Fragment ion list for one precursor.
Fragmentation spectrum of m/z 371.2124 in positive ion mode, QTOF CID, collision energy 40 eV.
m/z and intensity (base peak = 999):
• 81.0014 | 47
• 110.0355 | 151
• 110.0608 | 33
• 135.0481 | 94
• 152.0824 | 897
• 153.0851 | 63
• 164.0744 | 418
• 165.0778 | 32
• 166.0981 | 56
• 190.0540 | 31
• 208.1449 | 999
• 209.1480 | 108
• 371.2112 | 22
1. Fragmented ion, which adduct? [M+H]+
2. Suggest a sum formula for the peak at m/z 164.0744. C6H14NO2S+
3. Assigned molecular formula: C17H30N4O3S
4. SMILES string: CC(C)Cn1ncc(NC(=O)N2CCS(=O)(=O)CC(C)C2)c1C(C)C
